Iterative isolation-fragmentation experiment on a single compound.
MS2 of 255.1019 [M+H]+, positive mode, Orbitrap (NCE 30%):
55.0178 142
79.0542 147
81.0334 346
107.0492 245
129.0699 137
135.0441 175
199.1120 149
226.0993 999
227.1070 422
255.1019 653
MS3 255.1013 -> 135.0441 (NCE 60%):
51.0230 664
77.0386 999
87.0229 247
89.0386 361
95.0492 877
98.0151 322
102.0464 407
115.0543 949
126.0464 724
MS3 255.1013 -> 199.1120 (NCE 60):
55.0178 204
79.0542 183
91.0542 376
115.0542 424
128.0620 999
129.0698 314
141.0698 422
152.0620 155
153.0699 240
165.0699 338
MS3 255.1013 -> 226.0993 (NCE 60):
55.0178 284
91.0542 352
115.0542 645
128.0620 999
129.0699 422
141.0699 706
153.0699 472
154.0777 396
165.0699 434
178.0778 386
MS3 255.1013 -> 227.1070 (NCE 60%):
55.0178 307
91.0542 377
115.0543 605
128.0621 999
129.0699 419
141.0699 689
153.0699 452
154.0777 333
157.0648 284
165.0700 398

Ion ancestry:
C16H15O3+ -(C8H8O)-> C8H7O2+
C16H15O3+ -(C2O2)-> C14H15O+
C16H15O3+ -(CHO)-> C15H14O2+
C16H15O3+ -(CO)-> C15H15O2+
formula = C16H14O3
smiles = O=C1C(=Cc2ccco2)CCCC1=Cc1ccco1
